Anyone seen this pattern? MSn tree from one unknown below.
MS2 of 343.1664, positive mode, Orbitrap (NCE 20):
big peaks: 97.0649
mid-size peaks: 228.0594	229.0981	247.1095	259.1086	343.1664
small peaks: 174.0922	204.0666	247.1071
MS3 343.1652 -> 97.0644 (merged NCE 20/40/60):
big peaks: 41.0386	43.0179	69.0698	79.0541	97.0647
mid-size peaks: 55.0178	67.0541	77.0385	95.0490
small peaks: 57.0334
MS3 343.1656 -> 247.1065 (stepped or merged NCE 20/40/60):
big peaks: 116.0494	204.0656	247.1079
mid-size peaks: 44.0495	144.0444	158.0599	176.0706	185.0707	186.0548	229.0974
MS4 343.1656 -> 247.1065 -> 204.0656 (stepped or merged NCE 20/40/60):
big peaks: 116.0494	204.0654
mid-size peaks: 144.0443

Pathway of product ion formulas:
C19H23N2O4+ -(C13H14N2O3)-> C6H9O+
C19H23N2O4+ -(C6H8O)-> C13H15N2O3+ -(C2H5N)-> C11H10NO3+
ADDUCT: [M+H]+
FORMULA: C19H22N2O4
SMILES: Cc1oc(-c2ccccc2)nc1C(=O)N1CCOC2(CCCOC2)C1
